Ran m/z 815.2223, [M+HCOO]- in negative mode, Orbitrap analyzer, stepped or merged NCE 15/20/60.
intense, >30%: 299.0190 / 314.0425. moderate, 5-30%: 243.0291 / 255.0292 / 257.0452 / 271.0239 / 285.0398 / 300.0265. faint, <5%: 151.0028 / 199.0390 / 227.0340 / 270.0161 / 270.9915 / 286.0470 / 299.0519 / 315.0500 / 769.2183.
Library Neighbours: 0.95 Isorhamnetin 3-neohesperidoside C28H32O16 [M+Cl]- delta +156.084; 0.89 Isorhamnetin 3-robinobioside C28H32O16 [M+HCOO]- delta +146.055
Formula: C34H42O20
Diagnostic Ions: 151.0028 = flavonoid A-ring RDA ion (1,3A-)
Class: Flavonoid glycosides
Np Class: Shikimates and Phenylpropanoids / Flavonoids
Smiles: OC1C(O)C(C)OC(OCC2OC(Oc3c(-c4ccc(O)c(OC)c4)oc4cc(O)cc(O)c4c3=O)C(OC3OC(C)C(O)C(O)C3O)C(O)C2O)C1O
Name: Typhaneoside
